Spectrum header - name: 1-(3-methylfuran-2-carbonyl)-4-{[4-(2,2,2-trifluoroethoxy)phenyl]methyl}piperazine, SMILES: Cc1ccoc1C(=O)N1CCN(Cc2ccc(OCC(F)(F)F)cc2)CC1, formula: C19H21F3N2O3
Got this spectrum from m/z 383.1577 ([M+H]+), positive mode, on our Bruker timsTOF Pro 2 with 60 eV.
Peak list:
189.0530 100
107.0495 41
78.0465 13
106.0415 6
77.0385 5
83.0101 3
91.0540 3
